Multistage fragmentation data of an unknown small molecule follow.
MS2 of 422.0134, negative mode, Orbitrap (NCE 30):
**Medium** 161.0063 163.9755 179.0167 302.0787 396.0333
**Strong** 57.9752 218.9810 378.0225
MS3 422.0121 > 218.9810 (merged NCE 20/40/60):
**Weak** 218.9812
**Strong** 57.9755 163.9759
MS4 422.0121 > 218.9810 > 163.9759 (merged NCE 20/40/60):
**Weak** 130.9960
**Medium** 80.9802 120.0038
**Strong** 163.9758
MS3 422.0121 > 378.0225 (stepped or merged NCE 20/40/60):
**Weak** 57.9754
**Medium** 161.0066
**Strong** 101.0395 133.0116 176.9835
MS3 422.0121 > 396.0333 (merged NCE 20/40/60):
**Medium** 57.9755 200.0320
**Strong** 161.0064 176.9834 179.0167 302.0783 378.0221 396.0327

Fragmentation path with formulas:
C19H11F3NO3S2- -(CO2)-> C18H11F3NOS2-
1. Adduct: [M-H]-
2. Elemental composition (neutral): C19H12F3NO3S2
3. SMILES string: S=C1SC(=Cc2ccc(C(=O)O)cc2)C(=O)N1Cc1cccc(C(F)(F)F)c1
4. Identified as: CY-09
